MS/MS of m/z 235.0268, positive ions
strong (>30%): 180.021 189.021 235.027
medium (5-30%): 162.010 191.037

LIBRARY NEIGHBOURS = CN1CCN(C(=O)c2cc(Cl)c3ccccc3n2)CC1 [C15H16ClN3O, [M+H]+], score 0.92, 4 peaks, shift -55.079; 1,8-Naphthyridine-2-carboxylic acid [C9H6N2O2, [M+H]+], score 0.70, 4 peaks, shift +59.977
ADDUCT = [M+H]+
CANDIDATE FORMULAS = C11H7ClN2O2 (-0.3 ppm), C7H8FN2O4P (-4.5 ppm), C9H11FO2S2 (+4.6 ppm); 13 CHNOPSFCl formulas within 5 ppm
FORMULA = C11H7ClN2O2
PRECURSOR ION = C11H8ClN2O2+
FRAGMENTS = 191.037 C10H8ClN2+; 189.021 C10H6ClN2+
SMILES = O=C(O)c1cc(-c2ccccc2Cl)ncn1
INSTRUMENT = Orbitrap ID-X
COLLISION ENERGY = NCE 20%
